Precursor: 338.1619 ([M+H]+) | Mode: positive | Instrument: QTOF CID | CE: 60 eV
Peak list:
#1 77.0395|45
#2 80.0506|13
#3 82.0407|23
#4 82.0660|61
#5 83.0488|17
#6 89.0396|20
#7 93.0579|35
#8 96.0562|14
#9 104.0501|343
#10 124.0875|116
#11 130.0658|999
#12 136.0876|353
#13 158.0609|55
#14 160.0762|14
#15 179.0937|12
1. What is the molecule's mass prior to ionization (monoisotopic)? 337.1539
2. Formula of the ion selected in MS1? C18H20N5O2+
3. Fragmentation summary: 158.0609 C10H8NO+, 136.0876 C7H10N3+, 130.0658 C9H8N+, 124.0875 C6H10N3+, 77.0395 C6H5+
4. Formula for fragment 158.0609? C10H8NO+
5. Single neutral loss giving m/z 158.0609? C8H12N4O
6. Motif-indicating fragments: 77.0395 = phenyl
7. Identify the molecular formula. C18H19N5O2
8. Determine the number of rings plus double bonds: 12
9. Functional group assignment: amide; benzene ring
10. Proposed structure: Cc1nc(-c2ccccc2)oc1C(=O)NCc1nnc2n1CCCC2
